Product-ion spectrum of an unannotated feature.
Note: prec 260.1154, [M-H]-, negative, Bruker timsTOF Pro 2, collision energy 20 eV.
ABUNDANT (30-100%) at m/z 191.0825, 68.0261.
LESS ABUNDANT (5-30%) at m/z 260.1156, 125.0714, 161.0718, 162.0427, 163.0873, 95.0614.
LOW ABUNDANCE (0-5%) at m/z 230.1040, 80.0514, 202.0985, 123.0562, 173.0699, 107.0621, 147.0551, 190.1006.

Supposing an [M-H]- ion, M works out to 260.1154 + 1.0073 = 261.1227 Da.
10 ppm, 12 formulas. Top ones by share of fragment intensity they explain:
C12H15N5O2 +0.4 ppm, 100%
C7H16ClN9 +3.7 ppm, 95%
C9H16FN5O3 -4.0 ppm, 89%
Flag: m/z 230.1040 has no C7H16ClN9-derived formula; C12H15N5O2 gives C11H12N5O-.
In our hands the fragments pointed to C12H15N5O2: +0.4 ppm, RDBE 8.
Peak-by-peak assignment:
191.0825 C10H11N2O2-, loss of C2H3N3
163.0873 C9H11N2O-, loss of C3H3N3O
161.0718 C9H9N2O-, loss of C3H5N3O
125.0714 C6H9N2O-, loss of C6H5N3O
68.0261 C2H2N3-, loss of C10H12N2O2
Candidate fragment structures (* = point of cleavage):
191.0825 *C1COCC1NC(=O)c1[nH]ccc1C
125.0714 *NC(=O)c1[nH]ccc1C
68.0261 *n1ccnn1
Correct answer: c1c[nH]c(C(=O)NC2COCC2n2ccnn2)c1C with formula C12H15N5O2
